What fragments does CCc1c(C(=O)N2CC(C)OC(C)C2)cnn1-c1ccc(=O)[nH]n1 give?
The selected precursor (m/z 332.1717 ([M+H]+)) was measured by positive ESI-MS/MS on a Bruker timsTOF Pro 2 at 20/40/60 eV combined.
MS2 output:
| m/z | rel. int. |
|---|---|
| 162.067 | 27 |
| 172.052 | 3 |
| 189.078 | 6 |
| 190.062 | 6 |
| 217.073 | 100 |
| 332.173 | 11 |
